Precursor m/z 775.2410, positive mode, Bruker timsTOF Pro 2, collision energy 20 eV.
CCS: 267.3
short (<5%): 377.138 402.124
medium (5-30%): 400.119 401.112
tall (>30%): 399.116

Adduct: [2M+Na]+. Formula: C19H21FN2O3S. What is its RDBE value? 10.
